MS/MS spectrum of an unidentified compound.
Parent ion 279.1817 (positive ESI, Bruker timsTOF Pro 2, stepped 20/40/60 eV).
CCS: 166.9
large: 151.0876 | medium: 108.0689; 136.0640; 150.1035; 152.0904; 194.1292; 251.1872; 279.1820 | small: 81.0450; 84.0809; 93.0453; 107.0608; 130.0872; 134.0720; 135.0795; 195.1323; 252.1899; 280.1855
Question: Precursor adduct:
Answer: [M+H]+
Question: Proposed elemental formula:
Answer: C14H22N4O2
Question: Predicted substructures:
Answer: amide; lactam; piperazine; pyrazole
Question: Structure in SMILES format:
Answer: CCC1C(=O)NCCN1C(=O)c1cc(C(C)C)n(C)n1
